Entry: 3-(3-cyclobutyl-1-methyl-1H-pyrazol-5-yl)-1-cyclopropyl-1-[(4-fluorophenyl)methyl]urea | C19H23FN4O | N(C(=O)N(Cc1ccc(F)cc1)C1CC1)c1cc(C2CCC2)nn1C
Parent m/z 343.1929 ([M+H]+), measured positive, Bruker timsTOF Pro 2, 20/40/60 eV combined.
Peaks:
       m/z  Abundance
---------------------
  109.0458         12
  150.0672         75
  166.1040          7
  178.0990        100
  343.1938         25
